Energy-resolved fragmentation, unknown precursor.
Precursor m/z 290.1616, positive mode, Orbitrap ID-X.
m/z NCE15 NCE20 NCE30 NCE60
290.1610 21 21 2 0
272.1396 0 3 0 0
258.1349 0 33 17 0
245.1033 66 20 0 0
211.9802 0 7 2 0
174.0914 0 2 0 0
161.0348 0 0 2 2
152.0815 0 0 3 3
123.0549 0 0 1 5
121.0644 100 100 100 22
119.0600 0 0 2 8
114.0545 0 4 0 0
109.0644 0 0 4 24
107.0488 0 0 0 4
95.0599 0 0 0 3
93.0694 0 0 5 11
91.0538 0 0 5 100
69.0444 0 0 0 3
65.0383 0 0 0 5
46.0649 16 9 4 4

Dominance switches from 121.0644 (C8H9O+) to 91.0538 (C7H7+) across the collision energy range.
1. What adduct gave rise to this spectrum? [M+H]+
2. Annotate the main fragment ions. 258.1349 C13H16N5O+, 245.1033 C12H13N4O2+, 121.0644 C8H9O+, 109.0644 C7H9O+, 93.0694 C7H9+, 91.0538 C7H7+, 46.0649 C2H8N+
3. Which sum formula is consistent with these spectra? C14H19N5O2
4. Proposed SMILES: COc1ccccc1Cn1cc(CNC(=O)N(C)C)nn1
